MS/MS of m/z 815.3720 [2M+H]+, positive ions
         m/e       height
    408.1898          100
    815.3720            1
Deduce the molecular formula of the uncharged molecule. C21H24F3N3O2
Major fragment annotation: 408.1898 C21H25F3N3O2+
MS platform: Bruker timsTOF Pro 2
Which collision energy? 20 eV
CCS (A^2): 287.9
